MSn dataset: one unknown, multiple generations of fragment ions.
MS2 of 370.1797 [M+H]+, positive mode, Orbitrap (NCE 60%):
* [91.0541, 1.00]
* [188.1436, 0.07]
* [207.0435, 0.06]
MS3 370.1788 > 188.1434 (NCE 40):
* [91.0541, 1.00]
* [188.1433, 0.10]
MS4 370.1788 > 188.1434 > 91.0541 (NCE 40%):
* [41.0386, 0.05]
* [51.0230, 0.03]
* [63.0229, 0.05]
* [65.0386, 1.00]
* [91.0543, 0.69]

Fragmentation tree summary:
C20H25ClN5+ -(C7H7ClN4)-> C13H18N+ -(C6H11N)-> C7H7+
Provide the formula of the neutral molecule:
C20H24ClN5
Annotation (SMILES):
CC1CCN(Cc2ccccc2)CC1N(C)c1nc(Cl)nc2[nH]ccc12
